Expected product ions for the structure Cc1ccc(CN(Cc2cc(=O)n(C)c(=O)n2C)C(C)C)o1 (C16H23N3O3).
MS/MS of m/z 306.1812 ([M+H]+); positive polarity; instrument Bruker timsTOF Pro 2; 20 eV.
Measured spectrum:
m=95.049 i=100 (C6H7O+),
m=306.180 i=45,
m=224.140 i=37 (C11H18N3O2+),
m=212.141 i=12,
m=236.139 i=11 (C12H18N3O2+),
m=166.126 i=9 (C10H16NO+),
m=181.086 i=5,
m=180.075 i=4,
m=195.093 i=3,
m=153.068 i=3,
m=152.106 i=2
CCS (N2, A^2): 166.7
